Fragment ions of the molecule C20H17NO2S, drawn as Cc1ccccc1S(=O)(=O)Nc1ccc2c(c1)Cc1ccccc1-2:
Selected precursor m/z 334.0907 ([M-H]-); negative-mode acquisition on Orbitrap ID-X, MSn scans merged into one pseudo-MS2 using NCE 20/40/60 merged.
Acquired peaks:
# Tall
137.007 [C7H5OS-],180.082 [C13H10N-],270.129,334.091 [C20H16NO2S-]
# Medium
63.962 [O2S-],91.055 [C7H7-],109.012 [C6H5S-],155.017 [C7H7O2S-],165.071 [C13H9-],178.066 [C13H8N-],179.074 [C13H9N-]
# Short
107.050,268.113,269.121
